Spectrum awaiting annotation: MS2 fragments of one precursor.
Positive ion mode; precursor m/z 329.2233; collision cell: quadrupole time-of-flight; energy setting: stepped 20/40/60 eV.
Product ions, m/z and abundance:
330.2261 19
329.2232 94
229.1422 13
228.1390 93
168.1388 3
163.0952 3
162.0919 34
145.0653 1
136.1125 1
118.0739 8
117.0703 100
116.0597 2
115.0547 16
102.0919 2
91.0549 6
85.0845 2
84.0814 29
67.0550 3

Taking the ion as [M+H]+, the neutral mass is 329.2233 - 1.0073 = 328.2160 Da.
Got 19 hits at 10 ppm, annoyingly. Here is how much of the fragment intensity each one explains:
C13H28N8S +0.8 ppm, 41%
C11H30FN6O2P +2.5 ppm, 46%
C20H28N2O2 +2.9 ppm, 88%
C15H29ClN6 +5.5 ppm, 49%
C13H25FN8O +7.6 ppm, 80%
Note: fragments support C20H28N2O2 best. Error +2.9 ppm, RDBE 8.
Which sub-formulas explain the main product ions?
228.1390 C15H18NO+, loss of C5H11NO
162.0919 C10H12NO+, loss of C10H17NO
117.0703 C9H9+, loss of C11H20N2O2
115.0547 C9H7+, loss of C11H22N2O2
84.0814 C5H10N+, loss of C15H19NO2
Assign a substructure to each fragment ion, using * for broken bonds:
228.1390 *C1CCCC1NC(=O)C1Cc2ccccc2C1
162.0919 *NC(=O)C1Cc2ccccc2C1
117.0703 *C1Cc2ccccc2C1
115.0547 *C1Cc2ccccc2C1
Annotation: COC1CCN(C2CCCC2NC(=O)C2Cc3ccccc3C2)C1, C20H28N2O2
